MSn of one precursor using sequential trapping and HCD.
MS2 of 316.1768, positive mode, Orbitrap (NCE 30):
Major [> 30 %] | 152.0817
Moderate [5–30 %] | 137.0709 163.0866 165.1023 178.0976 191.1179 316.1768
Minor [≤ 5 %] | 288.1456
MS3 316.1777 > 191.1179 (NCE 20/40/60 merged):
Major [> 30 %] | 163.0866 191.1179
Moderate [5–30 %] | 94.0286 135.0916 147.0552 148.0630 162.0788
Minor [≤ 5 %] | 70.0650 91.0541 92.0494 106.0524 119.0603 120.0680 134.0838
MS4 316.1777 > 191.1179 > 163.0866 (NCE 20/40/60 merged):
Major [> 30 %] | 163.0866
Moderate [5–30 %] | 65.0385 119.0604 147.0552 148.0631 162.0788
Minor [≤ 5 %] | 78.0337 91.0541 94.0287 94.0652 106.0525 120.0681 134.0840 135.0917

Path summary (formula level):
C16H22N5O2+ -(C5H7N3O)-> C11H15N2O+ -(C2H4)-> C9H11N2O+
Q: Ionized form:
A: [M+H]+
Q: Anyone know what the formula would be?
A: C16H21N5O2
Q: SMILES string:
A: CCOc1cccc(N2CCN(c3nccc(OC)n3)CC2)n1
